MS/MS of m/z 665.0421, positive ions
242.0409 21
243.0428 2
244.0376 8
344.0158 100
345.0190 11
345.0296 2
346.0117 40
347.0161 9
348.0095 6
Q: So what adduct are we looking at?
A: [2M+Na]+
Q: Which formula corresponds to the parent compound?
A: C12H16ClNO3S2
Q: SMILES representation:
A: CC(CS(C)(=O)=O)N(C(=O)c1ccc(Cl)s1)C1CC1
Q: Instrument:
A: Bruker timsTOF Pro 2
Q: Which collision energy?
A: 40 eV
Q: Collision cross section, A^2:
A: 237.5
